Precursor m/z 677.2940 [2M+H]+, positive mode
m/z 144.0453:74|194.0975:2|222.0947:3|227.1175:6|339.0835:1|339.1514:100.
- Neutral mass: 338.1431
- Molecular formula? C20H19FN2O2
- Any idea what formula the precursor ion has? C40H39F2N4O4+
- Putative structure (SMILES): O(CC1CCCN1C(=O)c1cccc2cc[nH]c12)c1ccc(F)cc1
- MS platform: Bruker timsTOF Pro 2
- CE: 40 eV
- Collision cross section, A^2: 242.4
